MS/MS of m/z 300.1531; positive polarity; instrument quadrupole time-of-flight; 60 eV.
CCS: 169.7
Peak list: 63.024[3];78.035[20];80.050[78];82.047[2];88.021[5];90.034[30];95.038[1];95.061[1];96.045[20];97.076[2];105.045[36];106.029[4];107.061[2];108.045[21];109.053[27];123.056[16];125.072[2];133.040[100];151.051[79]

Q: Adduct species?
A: [M+H]+
Q: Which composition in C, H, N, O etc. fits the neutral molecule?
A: C14H19F2N3O2
Q: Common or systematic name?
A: 1-{[2-(cyclopentyloxy)pyridin-4-yl]methyl}-3-(2,2-difluoroethyl)urea
Q: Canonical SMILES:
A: O=C(NCc1ccnc(OC2CCCC2)c1)NCC(F)F
